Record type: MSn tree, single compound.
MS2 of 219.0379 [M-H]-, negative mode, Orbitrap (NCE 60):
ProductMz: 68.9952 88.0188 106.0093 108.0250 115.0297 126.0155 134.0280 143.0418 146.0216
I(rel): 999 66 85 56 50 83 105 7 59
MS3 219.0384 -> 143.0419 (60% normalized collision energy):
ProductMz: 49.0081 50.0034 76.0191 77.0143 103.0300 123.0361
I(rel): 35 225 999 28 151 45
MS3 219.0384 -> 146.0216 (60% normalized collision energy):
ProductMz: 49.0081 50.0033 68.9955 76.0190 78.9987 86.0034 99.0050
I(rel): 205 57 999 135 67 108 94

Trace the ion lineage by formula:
C8H6F3N2O2- -(C2HFO2)-> C6H5F2N2-
C8H6F3N2O2- -(C2H3NO2)-> C6H3F3N-
formula	C8H7F3N2O2
smiles	O=C(O)CNc1ccc(C(F)(F)F)cn1
